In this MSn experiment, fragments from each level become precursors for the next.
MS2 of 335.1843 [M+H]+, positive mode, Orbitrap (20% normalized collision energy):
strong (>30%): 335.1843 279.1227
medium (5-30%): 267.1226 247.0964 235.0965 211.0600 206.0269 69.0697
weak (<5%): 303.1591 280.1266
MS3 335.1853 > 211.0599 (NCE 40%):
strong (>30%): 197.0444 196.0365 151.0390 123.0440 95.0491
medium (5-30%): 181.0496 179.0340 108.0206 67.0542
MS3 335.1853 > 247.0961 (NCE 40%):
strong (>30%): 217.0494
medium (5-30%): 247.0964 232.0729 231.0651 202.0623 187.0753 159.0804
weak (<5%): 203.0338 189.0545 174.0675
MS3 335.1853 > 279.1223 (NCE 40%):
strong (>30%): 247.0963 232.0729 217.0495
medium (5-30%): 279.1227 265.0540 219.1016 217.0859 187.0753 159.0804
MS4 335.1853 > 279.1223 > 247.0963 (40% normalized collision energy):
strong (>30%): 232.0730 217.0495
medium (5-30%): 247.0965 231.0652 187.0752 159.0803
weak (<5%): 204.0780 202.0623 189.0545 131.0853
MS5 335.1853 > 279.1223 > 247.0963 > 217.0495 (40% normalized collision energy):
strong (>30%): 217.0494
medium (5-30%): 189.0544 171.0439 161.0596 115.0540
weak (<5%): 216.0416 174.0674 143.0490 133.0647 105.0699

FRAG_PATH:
C19H27O5+ -(C9H16)-> C10H11O5+
C19H27O5+ -(C5H12O)-> C14H15O4+
C19H27O5+ -(C4H8)-> C15H19O5+ -(CH4O)-> C14H15O4+ -(C2H6)-> C12H9O4+
formula	C19H26O5
smiles	COC(=O)c1c2c(c(OC)c3c1CCC(C)(C)O3)OC(C)(C)CC2
